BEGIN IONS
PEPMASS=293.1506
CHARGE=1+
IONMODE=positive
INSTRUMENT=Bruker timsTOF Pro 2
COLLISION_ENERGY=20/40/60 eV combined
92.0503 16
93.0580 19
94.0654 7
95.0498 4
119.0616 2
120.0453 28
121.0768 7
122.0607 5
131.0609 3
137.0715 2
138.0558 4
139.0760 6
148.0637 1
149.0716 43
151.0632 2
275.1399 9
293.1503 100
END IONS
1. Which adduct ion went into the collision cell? [M+H]+
2. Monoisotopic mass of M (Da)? 292.1423
3. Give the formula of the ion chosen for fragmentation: C15H21N2O4+
4. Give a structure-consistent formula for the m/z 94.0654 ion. C6H8N+
5. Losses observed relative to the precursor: H2O (water) to 275.1399
6. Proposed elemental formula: C15H20N2O4
7. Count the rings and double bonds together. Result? 7
8. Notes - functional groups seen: carboxylic acid; amide; pyridine
9. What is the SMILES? Cc1ccc(C(=O)NCC(C(=O)O)C2CCOCC2)cn1
